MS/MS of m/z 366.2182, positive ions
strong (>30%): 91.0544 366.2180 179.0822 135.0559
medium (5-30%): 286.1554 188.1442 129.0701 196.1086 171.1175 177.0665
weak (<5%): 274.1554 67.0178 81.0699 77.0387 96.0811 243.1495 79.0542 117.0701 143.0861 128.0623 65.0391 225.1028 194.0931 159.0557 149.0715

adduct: [M+H-H2O]+
formula: C22H29N3O3
fragments: 286.1554 C16H20N3O2+, 188.1442 C13H18N+, 179.0822 C9H11N2O2+, 135.0559 C7H7N2O+, 91.0544 C7H7+
diagnostic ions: 91.0544 = benzyl/tropylium; 77.0387 = phenyl
rdbe: 10
smiles: CC1Cc2c(C(=O)N(Cc3ccccc3)CC3(O)CCCC3)n[nH]c2C(C)O1
instrument: Bruker timsTOF Pro 2
collision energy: 20/40/60 eV combined
ccs: 192.4
